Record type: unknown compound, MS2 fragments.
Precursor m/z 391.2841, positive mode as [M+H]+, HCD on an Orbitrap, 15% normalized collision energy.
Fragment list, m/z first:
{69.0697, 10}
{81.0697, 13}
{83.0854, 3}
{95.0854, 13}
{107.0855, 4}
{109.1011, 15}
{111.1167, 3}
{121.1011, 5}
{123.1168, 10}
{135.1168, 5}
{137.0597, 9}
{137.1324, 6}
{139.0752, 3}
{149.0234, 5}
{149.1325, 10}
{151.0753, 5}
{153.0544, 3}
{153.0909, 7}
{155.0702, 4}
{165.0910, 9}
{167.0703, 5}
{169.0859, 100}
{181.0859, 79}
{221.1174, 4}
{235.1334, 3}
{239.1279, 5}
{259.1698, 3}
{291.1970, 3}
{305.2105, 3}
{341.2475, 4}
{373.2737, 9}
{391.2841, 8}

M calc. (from [M+H]+): 391.2841 - 1.0073 = 390.2768 Da
Mass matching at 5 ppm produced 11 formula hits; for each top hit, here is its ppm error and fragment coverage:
C22H40F2OS +0.1 ppm, 87%
C24H38O4 -0.5 ppm, 98%
C18H39N4O3P +2.2 ppm, 59%
C17H35FN6O3 +3.5 ppm, 59%
Peak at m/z 165.0910: consistent with C10H13O2+ from C24H38O4, impossible for C22H40F2OS.
Fragment-based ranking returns C24H38O4; error = -0.5 ppm, RDBE = 6.
Breaking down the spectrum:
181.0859 C10H13O3+, loss of C14H26O
169.0859 C9H13O3+, loss of C15H26O
165.0910 C10H13O2+, loss of C14H26O2
149.1325 C11H17+, loss of C13H22O4
123.1168 C9H15+, loss of C15H24O4
109.1011 C8H13+, loss of C16H26O4
95.0854 C7H11+, loss of C17H28O4
81.0697 C6H9+, loss of C18H30O4
69.0697 C5H9+, loss of C19H30O4; prenyl cation
Record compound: antroquinonol [C24H38O4] COC1=C(OC)C(O)C(CC=C(C)CCC=C(C)CCC=C(C)C)C(C)C1=O
Identify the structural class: Lipids and lipid-like molecules / Prenol lipids
